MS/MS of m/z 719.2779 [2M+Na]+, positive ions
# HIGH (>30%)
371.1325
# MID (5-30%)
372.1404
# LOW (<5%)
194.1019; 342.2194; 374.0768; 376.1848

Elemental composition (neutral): C17H16N8O. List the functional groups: pyridine, piperidine. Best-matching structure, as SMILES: n1ccccc1-c1noc(C2CCN(c3ccc4nncn4n3)CC2)n1. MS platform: Bruker timsTOF Pro 2. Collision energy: 20/40/60 eV combined. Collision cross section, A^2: 247.1.
